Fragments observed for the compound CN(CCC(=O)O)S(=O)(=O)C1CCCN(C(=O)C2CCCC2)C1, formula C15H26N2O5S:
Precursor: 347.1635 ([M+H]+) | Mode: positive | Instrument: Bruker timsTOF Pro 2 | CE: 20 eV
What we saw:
**high (30-100%)** 84.0813	180.1387	244.1006	251.1064	347.1639
**mid (5-30%)** 104.0710	233.0954	262.1116	275.1427	329.1535
**low (0-5%)** 69.0704	97.0650	179.0857
CCS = 176.3
